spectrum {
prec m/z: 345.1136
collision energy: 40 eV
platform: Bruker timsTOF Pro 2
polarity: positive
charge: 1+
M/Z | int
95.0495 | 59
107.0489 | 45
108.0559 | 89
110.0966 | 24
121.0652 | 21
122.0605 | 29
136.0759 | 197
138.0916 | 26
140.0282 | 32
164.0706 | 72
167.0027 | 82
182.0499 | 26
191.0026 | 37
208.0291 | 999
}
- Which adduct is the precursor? [M+H]+
- Formula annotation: C15H16N6O2S
- Write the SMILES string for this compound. Cc1[nH]ncc1-c1nnc(NC(=O)N2CCCc3occc3C2)s1
